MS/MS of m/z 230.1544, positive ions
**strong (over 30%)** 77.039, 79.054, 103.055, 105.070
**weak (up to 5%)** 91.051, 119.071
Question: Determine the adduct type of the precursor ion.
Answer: [M+H-NH3]+
Question: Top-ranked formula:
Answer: C15H22N2O
Question: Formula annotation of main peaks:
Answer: 103.055 C8H7+; 79.054 C6H7+; 77.039 C6H5+
Question: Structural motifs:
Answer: amide, primary amine, benzene ring
Question: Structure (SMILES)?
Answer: CN(CCc1ccccc1)C(=O)CC1(N)CCC1
Question: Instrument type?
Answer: Bruker timsTOF Pro 2
Question: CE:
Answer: 60 eV
Question: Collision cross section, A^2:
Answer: 147.4
